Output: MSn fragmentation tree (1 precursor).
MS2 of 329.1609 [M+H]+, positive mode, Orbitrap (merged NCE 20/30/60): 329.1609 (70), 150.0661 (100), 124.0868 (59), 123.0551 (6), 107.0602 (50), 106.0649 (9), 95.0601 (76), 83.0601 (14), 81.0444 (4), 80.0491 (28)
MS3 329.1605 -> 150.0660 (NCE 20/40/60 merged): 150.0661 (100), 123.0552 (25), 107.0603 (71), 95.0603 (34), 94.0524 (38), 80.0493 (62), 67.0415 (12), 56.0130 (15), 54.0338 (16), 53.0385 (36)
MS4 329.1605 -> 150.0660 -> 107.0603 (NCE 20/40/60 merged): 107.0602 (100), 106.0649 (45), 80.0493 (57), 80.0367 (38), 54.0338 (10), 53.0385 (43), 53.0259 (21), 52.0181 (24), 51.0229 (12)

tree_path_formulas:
C17H21N4O3+ -(C10H13NO2)-> C7H8N3O+ -(CHNO)-> C6H7N2+
Q: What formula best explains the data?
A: C17H20N4O3
Q: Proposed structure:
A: CCOC(=O)Cc1ccc(NC(=O)N2CCc3nc[nH]c3C2)cc1
Q: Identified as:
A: ETHYL 2-[4-({1H,4H,5H,6H,7H-IMIDAZO[4,5-C]PYRIDINE-5-CARBONYL}AMINO)PHENYL]ACETATE
